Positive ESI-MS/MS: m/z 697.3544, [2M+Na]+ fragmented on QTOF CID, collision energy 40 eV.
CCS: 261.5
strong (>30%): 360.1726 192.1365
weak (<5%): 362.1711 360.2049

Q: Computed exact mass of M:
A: 337.1824
Q: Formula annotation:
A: C17H27N3O2S
Q: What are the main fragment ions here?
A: 192.1365 C10H19NNaO+
Q: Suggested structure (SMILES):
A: C1CCC(C2CCCCC2O)N1C(=O)NC(CC)c1nccs1
